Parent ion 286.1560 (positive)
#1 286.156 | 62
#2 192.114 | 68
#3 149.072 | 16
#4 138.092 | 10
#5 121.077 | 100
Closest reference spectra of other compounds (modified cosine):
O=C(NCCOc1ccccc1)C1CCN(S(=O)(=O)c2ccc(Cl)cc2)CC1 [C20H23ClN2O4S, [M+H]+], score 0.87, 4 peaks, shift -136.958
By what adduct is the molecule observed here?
[M+H]+
Possible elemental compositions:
C10H25Cl2N5 (+0.1 ppm), C8H21ClFN7O (+2.5 ppm), C16H19N3O2 (+3.5 ppm), C8H24ClN7S (-5.3 ppm), C11H20ClN7 (+6.5 ppm); 20 CHNOPSFCl formulas within 10 ppm
Identify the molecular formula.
C16H19N3O2
Molecular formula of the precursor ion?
C16H20N3O2+
Assign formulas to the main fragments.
192.114 C10H14N3O+; 149.072 C8H9N2O+; 121.077 C7H9N2+
Top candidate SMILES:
[nH]1ncc2c1CCCC2C(=O)NCCOc1ccccc1
Instrument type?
Bruker timsTOF Pro 2
Energy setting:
20 eV
Collision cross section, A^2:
168.5
